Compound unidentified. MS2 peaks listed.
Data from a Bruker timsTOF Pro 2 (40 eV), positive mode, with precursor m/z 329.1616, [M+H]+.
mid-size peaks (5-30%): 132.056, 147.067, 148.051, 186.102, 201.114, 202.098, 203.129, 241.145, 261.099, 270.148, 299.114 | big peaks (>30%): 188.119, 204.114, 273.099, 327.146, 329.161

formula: C17H20N4O3
name: methyl (1S,2R)-2-{3-[6-(piperidin-1-yl)pyridin-3-yl]-1,2,4-oxadiazol-5-yl}cyclopropane-1-carboxylate
smiles: COC(=O)C1CC1c1nc(-c2ccc(N3CCCCC3)nc2)no1
